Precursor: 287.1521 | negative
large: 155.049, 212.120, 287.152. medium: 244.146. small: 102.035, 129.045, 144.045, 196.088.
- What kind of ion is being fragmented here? [M-H]-
- If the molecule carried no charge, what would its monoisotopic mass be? 288.1586
- What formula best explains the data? C15H20N4O2
- Major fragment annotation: 244.146 C14H18N3O-; 212.120 C13H14N3-
- Rings/DBs: 8
- What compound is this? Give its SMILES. COc1ccccc1-n1nc(C(C)(C)C)cc1NC(N)=O
- Compound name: [3-tert-butyl-1-(2-methoxyphenyl)-1H-pyrazol-5-yl]urea
- Instrument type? Bruker timsTOF Pro 2
- Collision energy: 20/40/60 eV combined
- Collision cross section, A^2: 174.2
